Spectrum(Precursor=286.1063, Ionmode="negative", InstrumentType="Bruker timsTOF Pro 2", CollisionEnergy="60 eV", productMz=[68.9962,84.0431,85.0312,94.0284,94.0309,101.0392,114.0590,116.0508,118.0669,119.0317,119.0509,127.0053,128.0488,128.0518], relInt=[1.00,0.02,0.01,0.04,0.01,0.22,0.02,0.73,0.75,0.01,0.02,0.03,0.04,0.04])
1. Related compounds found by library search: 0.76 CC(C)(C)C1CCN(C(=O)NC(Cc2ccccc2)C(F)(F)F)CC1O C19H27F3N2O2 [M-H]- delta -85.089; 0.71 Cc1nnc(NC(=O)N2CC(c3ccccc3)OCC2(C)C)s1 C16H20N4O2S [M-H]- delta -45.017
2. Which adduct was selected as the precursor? [M-H]-
3. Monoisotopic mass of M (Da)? 287.1133
4. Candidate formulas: C14H16F3NO2 (+0.9 ppm), C10H23FNO3PS (+5.4 ppm), C8H19ClFN5O3 (-8.6 ppm); 31 CHNOPSFCl formulas within 10 ppm
5. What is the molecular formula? C14H16F3NO2
6. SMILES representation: O=C(NC(Cc1ccccc1)C(F)(F)F)C1CCOC1
